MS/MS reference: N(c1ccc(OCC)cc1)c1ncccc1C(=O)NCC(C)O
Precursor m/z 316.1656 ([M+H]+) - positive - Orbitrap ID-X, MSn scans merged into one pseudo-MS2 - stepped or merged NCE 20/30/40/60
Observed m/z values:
m/z (Th), Intensity [%]
65.0386, 18
128.0494, 4
130.0651, 4
155.0602, 14
156.0681, 7
157.0759, 13
167.0604, 4
168.0682, 5
184.0631, 19
185.0709, 42
213.0658, 100
241.0970, 45
